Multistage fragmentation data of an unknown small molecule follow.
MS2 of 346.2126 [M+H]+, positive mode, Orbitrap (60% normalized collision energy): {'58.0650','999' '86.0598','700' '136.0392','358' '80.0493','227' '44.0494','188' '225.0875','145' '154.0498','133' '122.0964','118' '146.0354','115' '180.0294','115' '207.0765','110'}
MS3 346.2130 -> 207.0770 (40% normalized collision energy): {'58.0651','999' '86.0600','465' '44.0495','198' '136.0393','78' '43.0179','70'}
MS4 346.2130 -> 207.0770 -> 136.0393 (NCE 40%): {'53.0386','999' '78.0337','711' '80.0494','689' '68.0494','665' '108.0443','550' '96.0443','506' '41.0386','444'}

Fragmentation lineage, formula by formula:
C19H28N3O3+ -(C9H17N)-> C10H11N2O3+ -(C3H5NO)-> C7H6NO2+
formula: C19H27N3O3
smiles: CN(C)C(=O)Cn1cccc(C(=O)N2CCCC(C3CCC3)C2)c1=O
